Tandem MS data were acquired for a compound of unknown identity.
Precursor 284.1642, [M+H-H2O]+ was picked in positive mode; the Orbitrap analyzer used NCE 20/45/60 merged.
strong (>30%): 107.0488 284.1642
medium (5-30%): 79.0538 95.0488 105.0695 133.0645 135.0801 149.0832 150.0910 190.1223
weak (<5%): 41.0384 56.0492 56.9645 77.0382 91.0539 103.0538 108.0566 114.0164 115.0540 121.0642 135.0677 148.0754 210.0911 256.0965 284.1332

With [M+H-H2O]+ as the ion type, we get M = 284.1642 + 17.0033 = 301.1675.
Candidate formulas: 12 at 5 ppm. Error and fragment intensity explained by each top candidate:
C18H23NO3 -1.0 ppm, 97%
C13H24ClN5O +1.8 ppm, 48%
C12H24N5O2P +2.4 ppm, 97%
C11H20FN7O2 +4.1 ppm, 97%
C15H24FNO4 -4.8 ppm, 95%
Equal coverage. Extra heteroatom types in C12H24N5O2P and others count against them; C18H23NO3 stands (-1.0 ppm, RDBE 8).
Major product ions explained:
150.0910 C9H12NO+, loss of C9H10O
133.0645 C9H9O+, loss of C9H13NO
107.0488 C7H7O+, loss of C11H15NO
105.0695 C8H9+, loss of C10H13NO2
95.0488 C6H7O+, loss of C12H15NO
Proposed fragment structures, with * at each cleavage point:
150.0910 *NC(C)COc1ccccc1
133.0645 *C(C)COc1ccccc1
107.0488 *COc1ccccc1
Identify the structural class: Benzene and substituted derivatives / Phenylpropanes
Here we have isoxsuprine, C18H23NO3, whose SMILES is CC(COc1ccccc1)NC(C)C(O)c1ccc(O)cc1.
Exact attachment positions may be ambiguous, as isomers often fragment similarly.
